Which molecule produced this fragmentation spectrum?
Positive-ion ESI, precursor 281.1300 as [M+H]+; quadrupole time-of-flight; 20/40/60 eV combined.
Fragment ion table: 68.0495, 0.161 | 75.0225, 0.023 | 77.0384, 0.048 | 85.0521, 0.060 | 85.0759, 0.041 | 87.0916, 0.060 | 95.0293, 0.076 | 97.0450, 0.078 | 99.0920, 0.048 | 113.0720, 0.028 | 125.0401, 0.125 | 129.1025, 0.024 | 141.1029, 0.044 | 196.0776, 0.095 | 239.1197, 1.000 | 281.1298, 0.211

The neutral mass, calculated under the [M+H]+ assumption, is 281.1300 - 1.0073 = 280.1227 Da.
Formula: C14H17FN2O3, +1.4 ppm, RDBE 7 (one of 24 candidates at 10 ppm).
Candidate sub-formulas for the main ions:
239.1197 C12H16FN2O2+, loss of ketene (C2H2O)
196.0776 C10H11FNO2+, loss of C4H7NO
125.0401 C7H6FO+, loss of C7H12N2O2
99.0920 C5H11N2+, loss of C9H7FO3
97.0450 C6H6F+, loss of C8H12N2O3
95.0293 C6H4F+, loss of C8H14N2O3
87.0916 C4H11N2+, loss of C10H7FO3
85.0521 C4H7NO+, loss of C10H11FNO2
68.0495 C4H6N+, loss of C10H12FNO3
Annotated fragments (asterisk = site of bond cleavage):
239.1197 *N1CCN(C(=O)COc2ccccc2F)CC1
125.0401 *COc1ccccc1F
97.0450 *c1ccccc1F
95.0293 *c1ccccc1F
The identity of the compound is CC(=O)N1CCN(C(=O)COc2ccccc2F)CC1, formula C14H17FN2O3.
